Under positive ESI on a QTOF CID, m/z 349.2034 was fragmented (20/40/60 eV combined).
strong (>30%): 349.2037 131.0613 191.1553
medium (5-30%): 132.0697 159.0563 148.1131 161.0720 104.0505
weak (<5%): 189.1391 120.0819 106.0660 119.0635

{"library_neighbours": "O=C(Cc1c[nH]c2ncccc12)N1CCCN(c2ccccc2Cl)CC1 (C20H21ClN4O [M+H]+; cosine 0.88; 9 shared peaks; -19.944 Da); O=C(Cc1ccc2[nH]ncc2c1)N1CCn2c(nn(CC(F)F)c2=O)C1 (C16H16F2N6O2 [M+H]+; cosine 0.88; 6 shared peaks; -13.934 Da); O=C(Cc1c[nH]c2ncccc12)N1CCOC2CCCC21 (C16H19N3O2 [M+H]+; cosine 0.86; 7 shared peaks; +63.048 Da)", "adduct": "[M+H]+", "formula": "C21H24N4O", "smiles": "N1(c2ccccc2)CCN(C(=O)Cc2c[nH]c3ncccc23)C(CC)C1"}
